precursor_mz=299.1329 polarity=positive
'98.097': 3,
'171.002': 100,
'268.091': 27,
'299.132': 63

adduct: [M+H]+
formula: C15H20ClFN2O
fragments: 268.091 C14H16ClFNO+; 171.002 C8H5ClFO+
groups: amide; secondary amine; benzene ring; piperidine; aryl fluoride; aryl chloride
smiles: c1c(F)c(C)cc(C(=O)N2CCC(CNC)CC2)c1Cl
instrument: Bruker timsTOF Pro 2
collision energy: 20 eV
ccs: 165.5
